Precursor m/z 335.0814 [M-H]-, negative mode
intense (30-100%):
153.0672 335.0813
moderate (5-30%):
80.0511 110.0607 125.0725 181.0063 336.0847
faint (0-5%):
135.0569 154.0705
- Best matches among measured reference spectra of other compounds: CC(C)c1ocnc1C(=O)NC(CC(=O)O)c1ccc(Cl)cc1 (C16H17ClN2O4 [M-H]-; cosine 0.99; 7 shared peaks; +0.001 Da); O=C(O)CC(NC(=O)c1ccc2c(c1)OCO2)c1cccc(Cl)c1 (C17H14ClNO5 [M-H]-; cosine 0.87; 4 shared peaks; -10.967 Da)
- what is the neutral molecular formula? C16H17ClN2O4
- Deduce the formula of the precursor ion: C16H16ClN2O4-
- Interpreted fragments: 181.0063 C9H6ClO2-; 153.0672 C7H9N2O2-; 125.0725 C6H9N2O-; 110.0607 C6H8NO-; 80.0511 C5H6N-
- What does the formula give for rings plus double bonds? 9
- Which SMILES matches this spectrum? CC(C)c1ocnc1C(=O)NC(CC(=O)O)c1ccccc1Cl
- MS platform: Bruker timsTOF Pro 2
- Collision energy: 20/40/60 eV combined
- Collision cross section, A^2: 182.7
